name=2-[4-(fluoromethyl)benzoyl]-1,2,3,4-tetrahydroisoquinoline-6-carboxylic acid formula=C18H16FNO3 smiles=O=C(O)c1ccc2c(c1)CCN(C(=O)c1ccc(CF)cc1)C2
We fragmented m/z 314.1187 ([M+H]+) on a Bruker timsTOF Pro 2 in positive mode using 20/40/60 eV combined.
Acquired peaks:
83.0296 (0.13)
109.0449 (0.62) <C7H6F+>
115.0546 (0.13) <C9H7+>
117.0708 (0.04)
137.0400 (0.95) <C8H6FO+>
142.0654 (0.07) <C10H8N+>
160.0754 (0.07) <C10H10NO+>
314.1191 (1.00) <C18H17FNO3+>
